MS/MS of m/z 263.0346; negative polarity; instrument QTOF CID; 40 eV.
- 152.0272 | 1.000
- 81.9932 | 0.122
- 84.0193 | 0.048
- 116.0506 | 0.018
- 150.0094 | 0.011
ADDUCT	[M-H]-
CANDIDATE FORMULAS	C11H9ClN4O2 (+1.8 ppm), C10H14Cl2N2O2 (-5.1 ppm), C14H7F3O2 (+7.8 ppm), C8H9FN2O7 (+9.5 ppm); 42 CHNOPSFCl formulas within 10 ppm
FORMULA	C11H9ClN4O2
FRAGMENTS	152.0272 C8H7ClN-, 84.0193 C2H2N3O-
GROUPS	amide, benzene ring, aryl chloride
SMILES	O=C(c1nc(=O)[nH][nH]1)N1CCc2c(Cl)cccc21
